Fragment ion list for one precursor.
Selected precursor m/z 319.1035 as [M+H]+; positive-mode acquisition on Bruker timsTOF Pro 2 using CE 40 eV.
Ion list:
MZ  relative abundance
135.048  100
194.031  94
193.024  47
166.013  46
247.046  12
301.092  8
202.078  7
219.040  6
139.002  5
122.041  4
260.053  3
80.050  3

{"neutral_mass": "318.0951", "fragments": "301.092 C15H14FN4S+, 247.046 C11H8FN4S+", "formula": "C15H15FN4OS", "smiles": "OC(CNc1nn2cc(-c3ccc(F)cc3)nc2s1)C1CC1"}
